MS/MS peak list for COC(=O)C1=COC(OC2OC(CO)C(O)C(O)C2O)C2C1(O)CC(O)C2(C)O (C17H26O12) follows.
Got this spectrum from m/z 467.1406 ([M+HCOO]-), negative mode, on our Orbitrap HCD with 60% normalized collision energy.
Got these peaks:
	44.9978 : 384
	59.0135 : 999
	68.9979 : 264
	71.0135 : 457
	85.0292 : 139
	89.0242 : 216
	93.0344 : 57
	95.0137 : 77
	101.0242 : 569
	107.0501 : 52
	109.0294 : 138
	113.0243 : 127
	135.0451 : 92
	137.0243 : 182
	139.0399 : 53
	163.0401 : 247
	169.0506 : 369
	191.0348 : 101
	205.0506 : 55
	223.0608 : 67
